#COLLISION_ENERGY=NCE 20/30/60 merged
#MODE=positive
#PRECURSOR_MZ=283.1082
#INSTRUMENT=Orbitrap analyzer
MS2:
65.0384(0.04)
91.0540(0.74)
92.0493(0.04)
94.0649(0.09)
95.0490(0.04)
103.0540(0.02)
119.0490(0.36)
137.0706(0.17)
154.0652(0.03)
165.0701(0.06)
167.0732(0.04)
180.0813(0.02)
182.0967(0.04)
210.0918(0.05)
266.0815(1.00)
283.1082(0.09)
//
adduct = [M+H]+
neutral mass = 282.1004
precursor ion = C16H15N2O3+
diagnostic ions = 91.0540 = benzyl/tropylium
formula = C16H14N2O3
groups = amide; benzene ring
smiles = NC(=O)c1cccc(NC(=O)C2COc3ccccc32)c1
name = N-(3-carbamoylphenyl)-2,3-dihydro-1-benzofuran-3-carboxamide
